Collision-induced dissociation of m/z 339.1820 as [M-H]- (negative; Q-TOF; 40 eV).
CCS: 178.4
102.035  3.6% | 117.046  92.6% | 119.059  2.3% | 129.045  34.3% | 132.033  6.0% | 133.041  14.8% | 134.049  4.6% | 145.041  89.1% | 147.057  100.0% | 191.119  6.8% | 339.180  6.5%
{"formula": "C19H24N4O2", "smiles": "Cc1nn(CC(C)C)c(C)c1CC(=O)N1CC(=O)Nc2ccccc21"}
